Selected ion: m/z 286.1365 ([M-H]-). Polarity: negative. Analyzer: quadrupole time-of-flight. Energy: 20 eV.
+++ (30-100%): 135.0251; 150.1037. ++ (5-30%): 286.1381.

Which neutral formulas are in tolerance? C18H22ClN (-1.0 ppm), C16H18FN3O (+1.3 ppm), C8H22FN5O3S (+3.6 ppm), C9H15F2N9 (+6.7 ppm), C9H23FN3O4P (+9.6 ppm); 17 CHNOPSFCl formulas within 10 ppm. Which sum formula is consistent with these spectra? C16H18FN3O. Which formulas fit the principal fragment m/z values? 150.1037 C8H12N3-; 135.0251 C8H4FO-. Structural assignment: O=C(Cc1cccc(F)c1)N1CCCC(c2ccn[nH]2)C1.
